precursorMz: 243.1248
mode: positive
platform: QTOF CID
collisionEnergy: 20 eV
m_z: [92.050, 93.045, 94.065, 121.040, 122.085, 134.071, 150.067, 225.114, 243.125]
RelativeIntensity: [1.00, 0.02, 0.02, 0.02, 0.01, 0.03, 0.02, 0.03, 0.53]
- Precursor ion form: [M+H]+
- Formula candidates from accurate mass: C13H14N4O (+3.1 ppm), C12H19ClN2O (-4.4 ppm), C13H22S2 (+5.1 ppm), C8H20FN2O3P (-8.4 ppm), C10H20F2O2S (+9.6 ppm); 13 CHNOPSFCl formulas within 10 ppm
- Which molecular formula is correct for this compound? C13H14N4O
- 2D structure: Cc1cnc(C(=O)N(C)Cc2cccnc2)cn1
